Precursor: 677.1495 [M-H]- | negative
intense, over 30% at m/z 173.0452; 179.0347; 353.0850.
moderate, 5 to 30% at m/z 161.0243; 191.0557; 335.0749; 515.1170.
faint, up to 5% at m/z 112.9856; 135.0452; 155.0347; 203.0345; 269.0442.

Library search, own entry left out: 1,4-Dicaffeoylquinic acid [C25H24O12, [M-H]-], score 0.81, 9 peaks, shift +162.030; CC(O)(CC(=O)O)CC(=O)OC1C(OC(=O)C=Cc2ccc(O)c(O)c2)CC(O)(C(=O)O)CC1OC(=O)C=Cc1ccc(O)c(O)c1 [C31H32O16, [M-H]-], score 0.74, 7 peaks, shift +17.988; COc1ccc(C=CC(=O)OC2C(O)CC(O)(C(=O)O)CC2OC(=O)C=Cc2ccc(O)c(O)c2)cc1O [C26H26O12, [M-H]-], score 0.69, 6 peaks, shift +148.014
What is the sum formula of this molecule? C34H30O15
Formula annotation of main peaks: 515.1170 C25H23O12-; 269.0442 C15H9O5-; 203.0345 C11H7O4-; 191.0557 C7H11O6-; 179.0347 C9H7O4-; 173.0452 C7H9O5-; 161.0243 C9H5O3-; 135.0452 C8H7O2-
Neutral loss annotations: C9H6O3 (a caffeoyl unit) to 515.1170
Class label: Organooxygen compounds / Alcohols and polyols
npclassifier: Shikimates and Phenylpropanoids > Phenylpropanoids (C6-C3) > Cinnamic acids and derivatives
What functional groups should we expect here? carboxylic acid, ester, phenol, alcohol, benzene ring
Best-matching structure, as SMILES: C(=CC(=O)OC1CC(O)(C(=O)O)CC(OC(=O)C=Cc2ccc(O)c(O)c2)C1OC(=O)C=Cc1ccc(O)c(O)c1)c1ccc(O)c(O)c1
Identify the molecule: 3,4,5-tricaffeoylquinic acid
Instrument: Orbitrap ID-X
CE: 30% (normalized)
